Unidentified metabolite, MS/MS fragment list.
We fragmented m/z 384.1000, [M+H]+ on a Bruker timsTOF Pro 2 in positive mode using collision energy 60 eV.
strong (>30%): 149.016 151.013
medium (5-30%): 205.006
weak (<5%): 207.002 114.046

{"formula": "C21H18ClNO4", "smiles": "COC(=O)C(Cc1ccccc1)NC(=O)c1ccc(-c2ccccc2Cl)o1"}
